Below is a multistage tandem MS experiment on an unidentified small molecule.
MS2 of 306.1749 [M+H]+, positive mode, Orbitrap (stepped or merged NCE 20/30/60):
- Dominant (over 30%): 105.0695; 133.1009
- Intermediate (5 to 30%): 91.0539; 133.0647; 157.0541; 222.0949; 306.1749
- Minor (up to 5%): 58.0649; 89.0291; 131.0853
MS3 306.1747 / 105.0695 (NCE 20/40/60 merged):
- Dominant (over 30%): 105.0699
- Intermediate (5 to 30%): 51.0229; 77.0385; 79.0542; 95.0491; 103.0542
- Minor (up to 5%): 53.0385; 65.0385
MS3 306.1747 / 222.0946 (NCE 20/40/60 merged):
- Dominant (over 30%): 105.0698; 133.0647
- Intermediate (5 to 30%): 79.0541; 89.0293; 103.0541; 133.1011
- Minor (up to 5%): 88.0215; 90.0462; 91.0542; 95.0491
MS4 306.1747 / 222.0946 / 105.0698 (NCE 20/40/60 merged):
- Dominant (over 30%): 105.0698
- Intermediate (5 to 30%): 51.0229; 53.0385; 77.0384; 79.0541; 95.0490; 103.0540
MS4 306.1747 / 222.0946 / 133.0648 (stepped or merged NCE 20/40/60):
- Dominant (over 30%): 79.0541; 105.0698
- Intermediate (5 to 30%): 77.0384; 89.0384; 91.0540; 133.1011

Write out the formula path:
C15H24N5S+, minus C7H15N5S gives C8H9+
1. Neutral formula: C15H23N5S
2. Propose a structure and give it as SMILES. CC(C)c1ccc(CNCCCSc2nnnn2C)cc1
3. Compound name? 3-[(1-methyl-1H-tetrazol-5-yl)sulfanyl]-N-[4-(propan-2-yl)benzyl]propan-1-amine
